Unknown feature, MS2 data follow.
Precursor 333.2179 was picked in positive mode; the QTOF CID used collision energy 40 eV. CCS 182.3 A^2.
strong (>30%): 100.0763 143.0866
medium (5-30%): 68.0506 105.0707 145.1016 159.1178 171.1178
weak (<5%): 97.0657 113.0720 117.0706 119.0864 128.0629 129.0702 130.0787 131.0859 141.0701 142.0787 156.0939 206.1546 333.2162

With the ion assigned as [M+H]+, the free molecule has mass 333.2179 - 1.0073 = 332.2106.
Tolerance 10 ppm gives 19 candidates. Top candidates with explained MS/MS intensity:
C19H28N2O3 +1.9 ppm, 100%
C12H25FN8O2 +6.5 ppm, 72%
C15H24N8O +10.0 ppm, 100%
C19H28N2O3 and C15H24N8O tie on the fragments. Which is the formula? C19H28N2O3 (+1.9 ppm, RDBE 7).
Product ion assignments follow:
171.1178 C13H15+, loss of C6H14N2O3
143.0866 C11H11+, loss of C8H18N2O3
105.0707 C8H9+, loss of C11H20N2O3
100.0763 C5H10NO+, loss of C14H19NO2
68.0506 C4H6N+, loss of C15H23NO3
Assigned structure O=C(NCC1(c2ccccc2C)CCOCC1)C1CC(OC)CN1; molecular formula C19H28N2O3.
